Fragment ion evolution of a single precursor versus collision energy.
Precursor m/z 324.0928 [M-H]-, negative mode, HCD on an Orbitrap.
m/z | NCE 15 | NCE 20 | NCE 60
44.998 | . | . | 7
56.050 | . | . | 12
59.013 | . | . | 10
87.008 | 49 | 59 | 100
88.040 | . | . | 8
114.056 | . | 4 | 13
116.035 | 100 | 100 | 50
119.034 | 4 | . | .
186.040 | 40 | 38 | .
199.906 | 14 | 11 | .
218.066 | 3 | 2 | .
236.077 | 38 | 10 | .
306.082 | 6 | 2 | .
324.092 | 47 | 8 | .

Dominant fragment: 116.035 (C4H6NO3-) at low energy, 87.008 (C3H3O3-) at high energy.
1. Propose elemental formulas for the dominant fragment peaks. 236.077 C8H14NO7-, 186.040 C7H8NO5-, 116.035 C4H6NO3-, 114.056 C5H8NO2-, 87.008 C3H3O3-, 59.013 C2H3O2-, 56.050 C3H6N-
2. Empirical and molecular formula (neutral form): C11H19NO10
3. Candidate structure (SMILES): C(O)(CO)C(O)C1OC(O)(C(=O)O)CC(O)C1NC(=O)CO
4. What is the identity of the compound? 3,5-Dideoxy-5-((Hydroxyacetyl)amino)-D-glycero-D-galacto-2-nonulosonic Acid
